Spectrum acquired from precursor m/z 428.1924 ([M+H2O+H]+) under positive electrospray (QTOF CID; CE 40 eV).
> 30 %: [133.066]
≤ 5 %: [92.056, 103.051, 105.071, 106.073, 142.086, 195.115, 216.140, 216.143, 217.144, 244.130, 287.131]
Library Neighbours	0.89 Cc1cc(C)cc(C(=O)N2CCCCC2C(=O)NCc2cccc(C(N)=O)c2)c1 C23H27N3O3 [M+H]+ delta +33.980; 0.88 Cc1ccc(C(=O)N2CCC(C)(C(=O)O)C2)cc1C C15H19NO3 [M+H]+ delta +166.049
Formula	C21H23N5O4
Fragments	133.066 C9H9O+
Smiles	c1(C(=O)N2CCCC(c3nc(-c4cn(C)c(=O)[nH]c4=O)no3)C2)cc(C)cc(C)c1
